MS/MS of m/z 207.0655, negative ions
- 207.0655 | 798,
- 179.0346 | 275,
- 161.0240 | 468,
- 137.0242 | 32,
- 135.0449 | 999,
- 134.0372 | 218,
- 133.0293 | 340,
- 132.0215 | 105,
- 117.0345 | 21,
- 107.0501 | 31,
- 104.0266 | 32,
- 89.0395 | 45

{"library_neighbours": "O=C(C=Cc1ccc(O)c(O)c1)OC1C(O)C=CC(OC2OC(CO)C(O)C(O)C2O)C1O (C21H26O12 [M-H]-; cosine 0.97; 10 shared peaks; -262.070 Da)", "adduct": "[M-H]-", "neutral_mass": "208.0736", "formula": "C11H12O4", "diagnostic_ions": "179.0346 = caffeate", "rdbe": "6", "np_class": "Shikimates and Phenylpropanoids; Phenylpropanoids (C6-C3); Cinnamic acids and derivatives", "smiles": "CCOC(=O)C=Cc1ccc(O)c(O)c1", "name": "Ethyl caffeate", "reported_from": "Solanum melongena, Vincetoxicum shaanxiense, among others", "instrument": "Orbitrap ID-X, MSn scans merged into one pseudo-MS2", "collision_energy": "merged NCE 20/30/40/60"}
